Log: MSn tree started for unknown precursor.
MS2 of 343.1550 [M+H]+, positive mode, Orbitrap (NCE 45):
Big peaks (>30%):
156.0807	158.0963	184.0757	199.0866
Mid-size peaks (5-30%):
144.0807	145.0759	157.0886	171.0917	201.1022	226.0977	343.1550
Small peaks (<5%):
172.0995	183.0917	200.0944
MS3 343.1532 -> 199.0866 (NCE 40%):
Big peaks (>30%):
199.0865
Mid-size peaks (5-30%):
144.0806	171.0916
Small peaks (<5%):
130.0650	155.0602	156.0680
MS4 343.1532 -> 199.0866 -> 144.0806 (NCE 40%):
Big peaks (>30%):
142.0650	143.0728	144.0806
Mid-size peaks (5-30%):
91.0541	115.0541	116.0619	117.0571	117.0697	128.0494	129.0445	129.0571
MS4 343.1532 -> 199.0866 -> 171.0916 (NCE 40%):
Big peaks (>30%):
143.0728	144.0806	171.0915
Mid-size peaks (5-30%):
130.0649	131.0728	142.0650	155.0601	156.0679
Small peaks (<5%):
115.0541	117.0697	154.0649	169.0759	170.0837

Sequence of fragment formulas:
C21H19N4O+ -(C9H8N2)-> C12H11N2O+ -(C2HNO)-> C10H10N+
C21H19N4O+ -(C9H8N2)-> C12H11N2O+ -(CO)-> C11H11N2+
1. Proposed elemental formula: C21H18N4O
2. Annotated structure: Cc1ccc2nc(C)c(C(=O)NN=Cc3c[nH]c4ccccc34)cc2c1
